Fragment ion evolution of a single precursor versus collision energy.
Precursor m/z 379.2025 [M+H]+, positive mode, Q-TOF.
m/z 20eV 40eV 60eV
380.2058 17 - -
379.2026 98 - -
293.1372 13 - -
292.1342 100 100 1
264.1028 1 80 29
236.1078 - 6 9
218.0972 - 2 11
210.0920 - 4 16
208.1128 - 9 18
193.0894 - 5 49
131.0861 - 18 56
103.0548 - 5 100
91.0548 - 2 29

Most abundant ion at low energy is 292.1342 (C19H18NO2+); at high energy it is 103.0548 (C8H7+).
1. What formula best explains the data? C23H26N2O3
2. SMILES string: C(=O)(c1ccc(C)c(NC(=O)C2(c3ccccc3)CCC2)c1)N1CCOCC1
